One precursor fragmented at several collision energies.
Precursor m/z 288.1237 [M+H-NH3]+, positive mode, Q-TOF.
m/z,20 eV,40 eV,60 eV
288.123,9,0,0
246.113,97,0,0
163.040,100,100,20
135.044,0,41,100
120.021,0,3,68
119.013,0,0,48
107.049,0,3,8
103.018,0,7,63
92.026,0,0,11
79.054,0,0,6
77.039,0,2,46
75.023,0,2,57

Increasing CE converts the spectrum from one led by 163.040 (C9H7O3+) to one led by 135.044 (C8H7O2+).
1. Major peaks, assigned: 246.113 C14H16NO3+; 163.040 C9H7O3+; 135.044 C8H7O2+; 120.021 C7H4O2+; 119.013 C7H3O2+; 103.018 C7H3O+; 92.026 C6H4O+; 77.039 C6H5+
2. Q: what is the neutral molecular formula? C16H20N2O4
3. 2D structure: COC(=O)c1cccc(C(=O)N2CCCCC2CC(N)=O)c1
